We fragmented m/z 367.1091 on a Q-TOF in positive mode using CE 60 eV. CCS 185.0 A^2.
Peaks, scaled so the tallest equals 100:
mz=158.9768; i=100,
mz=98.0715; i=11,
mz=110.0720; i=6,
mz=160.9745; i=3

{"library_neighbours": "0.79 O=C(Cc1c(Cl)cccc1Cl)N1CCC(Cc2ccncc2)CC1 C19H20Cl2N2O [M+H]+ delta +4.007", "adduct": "[M+H]+", "formula": "C17H20Cl2N4O", "rdbe": "9", "smiles": "C1CCC(C(=O)NCc2nnc(C)n2C)(c2ccc(Cl)cc2Cl)C1"}
